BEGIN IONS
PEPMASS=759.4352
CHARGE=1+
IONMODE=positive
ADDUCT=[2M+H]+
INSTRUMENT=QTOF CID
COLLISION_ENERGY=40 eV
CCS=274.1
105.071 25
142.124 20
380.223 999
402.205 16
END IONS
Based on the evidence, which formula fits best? C24H29NO3
Known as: 2-{3-[(3-methylphenyl)methoxy]phenyl}-1-{7-oxa-2-azaspiro[4.5]decan-2-yl}ethan-1-one
Connectivity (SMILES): C1CCC2(CCN(C(=O)Cc3cccc(OCc4cccc(C)c4)c3)C2)CO1
